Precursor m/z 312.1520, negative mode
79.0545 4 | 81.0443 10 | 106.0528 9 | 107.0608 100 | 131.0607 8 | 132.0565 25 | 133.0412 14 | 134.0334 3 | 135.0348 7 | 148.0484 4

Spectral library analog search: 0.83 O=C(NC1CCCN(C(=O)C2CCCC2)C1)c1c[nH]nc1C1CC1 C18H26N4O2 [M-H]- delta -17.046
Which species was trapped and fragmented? [M-H]-
Enter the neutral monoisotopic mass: 313.1590
Possible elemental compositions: C18H20FN3O (+0.8 ppm), C10H27N5O2S2 (-4.3 ppm), C13H20F5N3 (+4.9 ppm), C14H29Cl2NO2 (+5.6 ppm), C11H25FN3O4P (+8.3 ppm); 28 CHNOPSFCl formulas within 10 ppm
Identify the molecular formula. C18H20FN3O
Resolved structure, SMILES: O=C(NCC1(Cc2ccc(F)cc2)CC1)c1c[nH]nc1C1CC1
MS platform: Bruker timsTOF Pro 2
Which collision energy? 60 eV
CCS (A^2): 200.9
